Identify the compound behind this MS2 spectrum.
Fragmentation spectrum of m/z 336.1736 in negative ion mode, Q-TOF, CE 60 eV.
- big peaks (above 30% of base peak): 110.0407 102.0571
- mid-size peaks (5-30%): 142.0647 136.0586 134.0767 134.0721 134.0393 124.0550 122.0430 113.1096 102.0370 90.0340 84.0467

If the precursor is [M-H]-, then M = 336.1736 + 1.0073 = 337.1809 Da.
We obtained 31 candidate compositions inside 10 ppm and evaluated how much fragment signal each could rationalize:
C17H24FN3O3 +2.1 ppm, 100%
C17H27N3O2S -4.5 ppm, 100%
C11H25FN7O2P +5.2 ppm, 100%
C10H21F2N9O2 +6.7 ppm, 100%
C12H22F3N7O -8.6 ppm, 97%
NOTE: C17H24FN3O3 and C17H27N3O2S tie on coverage -> reporting C17H24FN3O3 (+2.1 ppm, RDBE 7)
Taking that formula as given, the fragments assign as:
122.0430 C7H5FN-, loss of C10H18N2O3
113.1096 C6H13N2-, loss of C11H10FNO3
110.0407 C6H5FN-, loss of C11H18N2O3
102.0571 C4H8NO2-, loss of C13H15FN2O
84.0467 C4H6NO-, loss of C13H17FN2O2
Substructure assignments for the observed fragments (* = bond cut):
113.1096 *C(C)N1CCN(*)CC1
110.0407 *N(*)c1ccc(F)cc1
102.0571 *N(C)C(C)C(=O)O
Taken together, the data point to 2-{2-[4-(4-fluorophenyl)piperazin-1-yl]-N-methylpropanamido}propanoic acid (C17H24FN3O3; CC(C(=O)N(C)C(C)C(=O)O)N1CCN(c2ccc(F)cc2)CC1).
